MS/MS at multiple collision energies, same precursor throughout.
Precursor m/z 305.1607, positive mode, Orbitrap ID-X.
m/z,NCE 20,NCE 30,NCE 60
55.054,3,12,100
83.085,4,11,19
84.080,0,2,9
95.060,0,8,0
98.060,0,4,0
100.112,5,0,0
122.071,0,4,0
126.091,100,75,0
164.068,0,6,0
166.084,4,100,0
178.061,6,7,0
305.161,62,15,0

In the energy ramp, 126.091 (C7H12NO+) starts as the base peak and 55.054 (C4H7+) ends as it.
ADDUCT: [M+H]+
FRAGMENTS: 126.091 C7H12NO+, 83.085 C6H11+, 55.054 C4H7+
FORMULA: C15H20N4O3
SMILES: C(=O)(C(=O)N1CCc2c(nc[nH]c2=O)C1)N1CCC(C)CC1
